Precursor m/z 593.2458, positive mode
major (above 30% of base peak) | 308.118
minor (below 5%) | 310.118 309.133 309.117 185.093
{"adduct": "[2M+Na]+", "formula": "C16H16FN3O", "instrument": "Bruker timsTOF Pro 2", "collision_energy": "stepped 20/40 eV"}
